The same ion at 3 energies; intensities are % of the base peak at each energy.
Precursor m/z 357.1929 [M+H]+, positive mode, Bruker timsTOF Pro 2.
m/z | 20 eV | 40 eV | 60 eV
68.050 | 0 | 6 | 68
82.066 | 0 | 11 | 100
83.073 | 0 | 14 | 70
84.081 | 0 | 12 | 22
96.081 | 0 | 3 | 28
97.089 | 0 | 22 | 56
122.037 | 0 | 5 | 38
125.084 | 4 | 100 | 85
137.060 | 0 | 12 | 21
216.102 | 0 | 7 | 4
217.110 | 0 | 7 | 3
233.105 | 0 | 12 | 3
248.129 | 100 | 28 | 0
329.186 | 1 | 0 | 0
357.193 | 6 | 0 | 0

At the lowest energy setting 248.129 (C14H18NO3+) is the base peak; at the highest, 82.066 (C5H8N+) is.
1. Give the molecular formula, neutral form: C19H24N4O3
2. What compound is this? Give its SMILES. COc1ccccc1OCC(=O)N1CCCC1Cn1cc(C2CC2)nn1
